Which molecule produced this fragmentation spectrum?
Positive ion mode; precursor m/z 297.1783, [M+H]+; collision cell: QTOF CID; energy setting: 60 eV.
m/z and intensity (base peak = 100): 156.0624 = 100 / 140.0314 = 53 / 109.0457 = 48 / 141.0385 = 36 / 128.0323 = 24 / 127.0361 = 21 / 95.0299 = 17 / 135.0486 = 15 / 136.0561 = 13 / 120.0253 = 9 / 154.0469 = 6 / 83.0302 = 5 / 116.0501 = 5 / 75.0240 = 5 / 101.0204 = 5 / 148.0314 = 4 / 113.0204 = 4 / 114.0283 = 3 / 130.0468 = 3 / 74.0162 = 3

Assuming [M+H]+, what neutral mass results? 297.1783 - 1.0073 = 296.1710 Da.
Mass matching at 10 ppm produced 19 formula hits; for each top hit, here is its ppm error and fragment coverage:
C16H22F2N2O +3.4 ppm, 93%
C10H24N4O6 +4.9 ppm, 58%
C11H25FN4O2S +9.4 ppm, 58%
Peak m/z 136.0561 is consistent with C8H7FN+, a subformula of C16H22F2N2O but not of C10H24N4O6.
The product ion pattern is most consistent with C16H22F2N2O (mass error +3.4 ppm, RDBE 6).
Consistent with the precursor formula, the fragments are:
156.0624 C8H8F2N+, loss of C8H15NO
154.0469 C8H6F2N+, loss of C8H17NO
148.0314 C9H5FO+, loss of C7H18FN2
141.0385 C7H5F2N+, loss of C9H18NO
140.0314 C7H4F2N+, loss of C9H19NO
136.0561 C8H7FN+, loss of C8H16FNO
128.0323 C6H4F2N+, loss of C10H19NO
127.0361 C7H5F2+, loss of C9H18N2O
113.0204 C6H3F2+, loss of C10H20N2O
This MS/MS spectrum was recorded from CN(CC(=O)NC1CCCCCC1)c1c(F)cccc1F, which has the formula C16H22F2N2O.
Caveat: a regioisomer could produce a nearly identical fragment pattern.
